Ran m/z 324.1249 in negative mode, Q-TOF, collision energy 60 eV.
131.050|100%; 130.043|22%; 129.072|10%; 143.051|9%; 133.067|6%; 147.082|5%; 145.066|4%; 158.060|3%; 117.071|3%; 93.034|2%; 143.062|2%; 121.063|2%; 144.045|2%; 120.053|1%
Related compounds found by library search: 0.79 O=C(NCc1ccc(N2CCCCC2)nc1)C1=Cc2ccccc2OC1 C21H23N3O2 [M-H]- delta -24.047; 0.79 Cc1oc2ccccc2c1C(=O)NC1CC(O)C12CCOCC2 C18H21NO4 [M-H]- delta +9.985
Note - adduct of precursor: [M-H]-
Give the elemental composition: C19H19NO4
Fragment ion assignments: 131.050 C9H7O-, 130.043 C9H6O-, 129.072 C10H9-
What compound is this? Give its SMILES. C1CN(C(=O)c2cccc(C(=O)O)c2)CCc2cccc(OC)c21
